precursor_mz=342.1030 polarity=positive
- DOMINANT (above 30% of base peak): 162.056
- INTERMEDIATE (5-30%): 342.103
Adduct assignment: [M+H]+. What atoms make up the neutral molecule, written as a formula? C16H15N5O2S. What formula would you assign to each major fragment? 162.056 C9H8NO2+. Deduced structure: CC(=O)Nc1cccc(C(=O)Nc2nnc(-c3sccc3C)[nH]2)c1. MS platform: Bruker timsTOF Pro 2. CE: 20 eV. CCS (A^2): 180.4.
